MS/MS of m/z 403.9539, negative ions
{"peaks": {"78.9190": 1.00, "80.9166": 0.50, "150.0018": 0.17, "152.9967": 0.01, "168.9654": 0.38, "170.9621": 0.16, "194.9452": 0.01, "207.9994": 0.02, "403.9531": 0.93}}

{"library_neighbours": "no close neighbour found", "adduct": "[M-H]-", "neutral_mass": "404.9605", "formula": "C16H12BrN3OS2", "precursor_ion": "C16H11BrN3OS2-", "fragments": "168.9654 C7H6Br-, 150.0018 C7H4NOS-, 78.9190 Br-", "rdbe": "12", "smiles": "O=C(Cc1ccc(Br)cc1)Nc1ccc(Sc2nncs2)cc1", "instrument": "Bruker timsTOF Pro 2", "collision_energy": "20/40/60 eV combined", "ccs": "191.3"}
